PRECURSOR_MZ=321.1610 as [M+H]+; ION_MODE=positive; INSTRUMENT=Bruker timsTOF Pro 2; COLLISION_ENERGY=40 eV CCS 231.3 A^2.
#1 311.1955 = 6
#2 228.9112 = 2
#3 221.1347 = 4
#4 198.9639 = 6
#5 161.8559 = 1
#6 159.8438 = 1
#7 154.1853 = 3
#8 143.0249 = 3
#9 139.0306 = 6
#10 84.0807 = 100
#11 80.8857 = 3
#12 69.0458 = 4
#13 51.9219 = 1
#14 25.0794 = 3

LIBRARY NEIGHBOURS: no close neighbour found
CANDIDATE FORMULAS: C17H21FN2O3 (+0.3 ppm), C10H18F2N8O2 (+5.1 ppm), C13H17FN8O (+8.7 ppm); 33 CHNOPSFCl formulas within 10 ppm
FORMULA: C17H21FN2O3
FRAGMENTS: 84.0807 C5H10N+
SMILES: O=C(NC1(C(=O)NCC2CC2)CCCC1)c1c(O)cccc1F
